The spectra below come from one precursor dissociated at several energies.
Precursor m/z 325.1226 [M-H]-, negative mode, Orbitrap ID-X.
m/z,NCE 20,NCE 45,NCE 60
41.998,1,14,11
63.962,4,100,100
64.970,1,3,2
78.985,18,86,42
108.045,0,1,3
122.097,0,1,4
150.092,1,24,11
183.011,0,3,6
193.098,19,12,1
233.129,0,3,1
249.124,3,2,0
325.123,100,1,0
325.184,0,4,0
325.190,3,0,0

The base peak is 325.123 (C15H21N2O4S-) when the collision energy is low and 63.962 (O2S-) when it is high.
fragments: 193.098 C10H13N2O2-, 150.092 C9H12NO-, 78.985 CH3O2S-, 63.962 O2S-, 41.998 CNO-
formula: C15H22N2O4S
smiles: c1c(C(=O)NC2(C)CCS(=O)(=O)C2)cc(CC(C)C)[nH]c1=O
